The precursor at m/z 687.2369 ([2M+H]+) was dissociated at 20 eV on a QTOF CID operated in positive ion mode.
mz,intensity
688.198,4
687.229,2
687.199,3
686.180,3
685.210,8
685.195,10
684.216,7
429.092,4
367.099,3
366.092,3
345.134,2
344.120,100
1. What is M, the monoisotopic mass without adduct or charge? 343.1132
2. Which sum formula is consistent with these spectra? C18H15F2N3O2
3. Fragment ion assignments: 344.120 C18H16F2N3O2+
